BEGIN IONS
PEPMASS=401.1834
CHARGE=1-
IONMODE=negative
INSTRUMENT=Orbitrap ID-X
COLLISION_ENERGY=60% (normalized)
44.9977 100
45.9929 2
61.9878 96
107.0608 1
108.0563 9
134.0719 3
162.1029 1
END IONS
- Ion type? [M+HCOO]-
- Suggest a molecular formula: C19H24N4O3
- Fragment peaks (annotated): 108.0563 C5H6N3-
